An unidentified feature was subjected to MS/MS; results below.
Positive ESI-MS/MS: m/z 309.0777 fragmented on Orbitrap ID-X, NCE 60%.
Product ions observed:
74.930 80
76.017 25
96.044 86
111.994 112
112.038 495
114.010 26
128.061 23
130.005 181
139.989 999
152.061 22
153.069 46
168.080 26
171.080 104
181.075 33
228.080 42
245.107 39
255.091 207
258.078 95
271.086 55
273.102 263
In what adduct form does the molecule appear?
[M+H]+
Monoisotopic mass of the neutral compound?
308.0716
Precursor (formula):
C18H14ClN2O+
Determine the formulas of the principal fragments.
273.102 C18H13N2O+, 258.078 C17H10N2O+, 255.091 C18H11N2+, 139.989 C6H3ClNO+, 111.994 C5H3ClN+
What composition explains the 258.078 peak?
C17H10N2O+
What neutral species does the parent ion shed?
ClH (hydrogen chloride) to 273.102
What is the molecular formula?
C18H13ClN2O
From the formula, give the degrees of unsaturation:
13
Substructure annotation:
amide; benzene ring; pyridine; aryl chloride
Proposed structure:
O=C(Nc1ccc2c3c(cccc13)CC2)c1cccnc1Cl
